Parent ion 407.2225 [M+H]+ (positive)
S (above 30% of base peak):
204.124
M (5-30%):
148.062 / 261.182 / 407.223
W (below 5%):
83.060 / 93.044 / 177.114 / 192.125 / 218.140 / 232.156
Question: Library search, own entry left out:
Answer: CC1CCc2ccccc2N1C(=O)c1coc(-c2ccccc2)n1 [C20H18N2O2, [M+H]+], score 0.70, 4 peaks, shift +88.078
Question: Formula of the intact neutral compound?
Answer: C19H30N6O2S
Question: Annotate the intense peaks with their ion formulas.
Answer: 261.182 C13H21N6+; 204.124 C10H14N5+; 148.062 C6H6N5+
Question: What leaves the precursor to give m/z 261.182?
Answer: C6H10O2S
Question: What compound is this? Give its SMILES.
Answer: CN(C1CN(c2ccc3nnc(C(C)(C)C)n3n2)C1)S(=O)(=O)C1CCCCC1
Question: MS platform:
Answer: Orbitrap ID-X
Question: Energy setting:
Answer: NCE 20/45/60 merged
